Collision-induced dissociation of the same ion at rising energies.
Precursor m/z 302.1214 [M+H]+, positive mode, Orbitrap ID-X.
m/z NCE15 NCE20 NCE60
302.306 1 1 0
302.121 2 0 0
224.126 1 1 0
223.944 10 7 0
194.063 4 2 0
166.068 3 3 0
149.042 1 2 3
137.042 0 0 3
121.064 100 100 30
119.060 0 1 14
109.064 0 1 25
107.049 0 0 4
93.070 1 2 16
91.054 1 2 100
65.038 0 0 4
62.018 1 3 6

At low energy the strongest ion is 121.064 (C8H9O+), but at high energy 91.054 (C7H7+) outgrows it.
FRAGMENTS	121.064 C8H9O+, 109.064 C7H9O+, 93.070 C7H9+, 91.054 C7H7+
FORMULA	C17H19NO2S
SMILES	COc1ccccc1CNC(=O)CSc1ccc(C)cc1
NAME	N-(2-methoxybenzyl)-2-[(4-methylphenyl)sulfanyl]acetamide
